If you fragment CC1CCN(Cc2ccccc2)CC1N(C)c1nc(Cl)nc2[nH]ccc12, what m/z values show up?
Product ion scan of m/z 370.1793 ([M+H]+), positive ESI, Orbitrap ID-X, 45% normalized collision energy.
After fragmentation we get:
big peaks (> 30 %) at m/z 91.0538, 188.1432.
mid-size peaks (5–30 %) at m/z 370.1798, 243.1480.
small peaks (≤ 5 %) at m/z 120.0805, 201.1010, 334.2031, 96.0803.
